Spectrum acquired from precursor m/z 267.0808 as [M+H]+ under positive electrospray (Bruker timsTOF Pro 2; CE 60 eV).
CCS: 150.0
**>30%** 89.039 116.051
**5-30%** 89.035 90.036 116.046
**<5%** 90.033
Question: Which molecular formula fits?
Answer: C12H14N2O3S
Question: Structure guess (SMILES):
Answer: N#Cc1ccccc1CS(=O)(=O)N1CCOCC1
